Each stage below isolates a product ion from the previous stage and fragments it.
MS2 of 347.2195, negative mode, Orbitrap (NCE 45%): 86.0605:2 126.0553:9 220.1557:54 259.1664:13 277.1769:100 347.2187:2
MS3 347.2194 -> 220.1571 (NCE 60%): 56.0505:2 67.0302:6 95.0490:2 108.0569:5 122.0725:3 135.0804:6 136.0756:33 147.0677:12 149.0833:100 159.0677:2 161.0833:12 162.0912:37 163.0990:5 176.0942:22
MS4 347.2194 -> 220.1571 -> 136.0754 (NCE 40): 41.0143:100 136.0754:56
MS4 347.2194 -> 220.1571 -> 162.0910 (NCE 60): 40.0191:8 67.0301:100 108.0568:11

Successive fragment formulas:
C17H27N6O2- -(C6H9NO2)-> C11H18N5- -(C5H10N)-> C6H8N4-
C17H27N6O2- -(C6H9NO2)-> C11H18N5- -(C3H8N)-> C8H10N4-
Q: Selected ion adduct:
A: [M-H]-
Q: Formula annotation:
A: C17H28N6O2
Q: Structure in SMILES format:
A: n1c(N2CCN(C)CC2)nc(C)c(NC(=O)CNC(=O)CCC)c1C
